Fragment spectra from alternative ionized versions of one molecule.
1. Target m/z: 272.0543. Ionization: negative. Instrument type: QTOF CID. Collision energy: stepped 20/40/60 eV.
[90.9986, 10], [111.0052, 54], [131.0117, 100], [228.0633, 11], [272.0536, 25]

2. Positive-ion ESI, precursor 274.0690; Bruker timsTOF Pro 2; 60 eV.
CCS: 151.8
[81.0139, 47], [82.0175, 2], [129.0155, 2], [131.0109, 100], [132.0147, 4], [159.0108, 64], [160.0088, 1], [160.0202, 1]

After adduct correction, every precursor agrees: 273.0616 from 272.0543 as [M-H]-, 273.0617 from 274.0690 as [M+H]+.
Which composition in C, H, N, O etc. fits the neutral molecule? C12H10F3NO3
Label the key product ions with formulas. from the [M-H]- precursor, 228.0633 C11H9F3NO-, 131.0117 C6H2F3-, 111.0052 C6HF2-, 90.9986 C6F-
Identify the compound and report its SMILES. O=C(O)C1CCN(C(=O)c2ccc(F)c(F)c2F)C1
